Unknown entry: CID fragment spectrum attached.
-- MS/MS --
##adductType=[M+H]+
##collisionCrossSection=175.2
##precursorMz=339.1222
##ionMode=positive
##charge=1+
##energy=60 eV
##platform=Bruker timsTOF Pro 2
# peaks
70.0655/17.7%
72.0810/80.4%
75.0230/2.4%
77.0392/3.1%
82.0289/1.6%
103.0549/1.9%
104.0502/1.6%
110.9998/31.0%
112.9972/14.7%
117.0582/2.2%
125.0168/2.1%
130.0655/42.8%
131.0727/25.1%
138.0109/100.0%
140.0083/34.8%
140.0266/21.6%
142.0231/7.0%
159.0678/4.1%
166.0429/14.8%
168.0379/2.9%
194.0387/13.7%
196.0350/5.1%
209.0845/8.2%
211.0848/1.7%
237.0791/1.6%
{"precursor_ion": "C15H20ClN4O3+", "formula": "C15H19ClN4O3", "groups": "amide; lactam; imide; tertiary amine; urea; benzene ring; aryl chloride", "smiles": "c1cccc(N2CCC(N(C)CC(=O)NC(=O)NC)C2=O)c1Cl"}
